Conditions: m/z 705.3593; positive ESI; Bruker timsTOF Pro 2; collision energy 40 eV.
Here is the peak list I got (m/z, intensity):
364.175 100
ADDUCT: [2M+Na]+
FORMULA: C18H23N5O2
FRAGMENTS: 364.175 C18H23N5NaO2+
